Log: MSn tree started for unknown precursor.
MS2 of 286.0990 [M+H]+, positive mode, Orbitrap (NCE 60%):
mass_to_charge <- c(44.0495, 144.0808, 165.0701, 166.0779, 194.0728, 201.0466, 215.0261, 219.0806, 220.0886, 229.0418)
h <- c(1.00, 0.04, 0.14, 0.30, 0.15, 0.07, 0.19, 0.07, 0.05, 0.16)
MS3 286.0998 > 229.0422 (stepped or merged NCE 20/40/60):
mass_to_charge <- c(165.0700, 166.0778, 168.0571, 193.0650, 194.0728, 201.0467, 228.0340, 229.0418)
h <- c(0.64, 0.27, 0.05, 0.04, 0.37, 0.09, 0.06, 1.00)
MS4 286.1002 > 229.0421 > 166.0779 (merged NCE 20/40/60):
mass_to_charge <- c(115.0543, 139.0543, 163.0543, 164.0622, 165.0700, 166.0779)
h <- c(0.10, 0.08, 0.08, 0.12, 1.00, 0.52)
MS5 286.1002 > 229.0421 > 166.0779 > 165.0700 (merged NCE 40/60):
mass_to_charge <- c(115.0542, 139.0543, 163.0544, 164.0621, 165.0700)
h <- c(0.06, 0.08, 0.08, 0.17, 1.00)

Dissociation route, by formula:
C17H17ClNO+ -(C3H7N)-> C14H10ClO+ -(CClO)-> C13H10+ -(H)-> C13H9+
1. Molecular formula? C17H16ClNO
2. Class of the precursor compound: Organoheterocyclic compounds > Benzoxepines > Dibenzoxepines
3. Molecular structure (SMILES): CN1CC2c3ccccc3Oc3ccc(Cl)cc3C2C1
4. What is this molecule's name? Asenapine
